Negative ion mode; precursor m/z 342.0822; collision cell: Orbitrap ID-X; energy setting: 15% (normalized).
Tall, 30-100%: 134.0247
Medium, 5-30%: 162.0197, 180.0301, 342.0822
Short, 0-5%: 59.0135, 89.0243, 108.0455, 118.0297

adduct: [M-H]-
candidate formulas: C14H17NO9 (-2.5 ppm), C10H22ClN5O2S2 (-2.5 ppm), C18H17NO4S (+4.8 ppm); 40 CHNOPSFCl formulas within 5 ppm
formula: C14H17NO9
fragments: 180.0301 C8H6NO4-, 162.0197 C8H4NO3-, 134.0247 C7H4NO2-
name: DIBOA beta-D-glucoside
smiles: O=C1C(OC2OC(CO)C(O)C(O)C2O)Oc2ccccc2N1O
main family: Acanthaceae
